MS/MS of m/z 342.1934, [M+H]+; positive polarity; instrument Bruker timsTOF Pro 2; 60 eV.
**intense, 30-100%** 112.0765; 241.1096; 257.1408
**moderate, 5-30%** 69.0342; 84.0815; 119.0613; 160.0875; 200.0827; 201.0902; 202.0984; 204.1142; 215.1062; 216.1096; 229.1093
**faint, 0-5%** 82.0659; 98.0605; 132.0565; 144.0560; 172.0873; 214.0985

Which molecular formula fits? C18H23N5O2
Give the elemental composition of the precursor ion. C18H24N5O2+
Structure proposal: Cc1nc(-c2ccc(N(C)CCN3CCCC3=O)nc2)[nH]c(=O)c1C
